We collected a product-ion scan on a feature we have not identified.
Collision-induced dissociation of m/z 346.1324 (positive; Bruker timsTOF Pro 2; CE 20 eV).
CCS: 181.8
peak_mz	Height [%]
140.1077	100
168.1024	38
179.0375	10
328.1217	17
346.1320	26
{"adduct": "[M+H]+", "neutral_mass": "345.1244", "precursor_ion": "C18H21ClN3O2+", "fragments": "328.1217 C18H19ClN3O+, 168.1024 C9H14NO2+, 140.1077 C8H14NO+", "neutral_losses": "H2O (water) to 328.1217", "formula": "C18H20ClN3O2", "rdbe": "10", "groups": "amide, lactam, benzene ring, pyridine, aryl chloride", "smiles": "CC(C)C(C(=O)Nc1ccc2c(Cl)cccc2n1)N1CCCC1=O"}
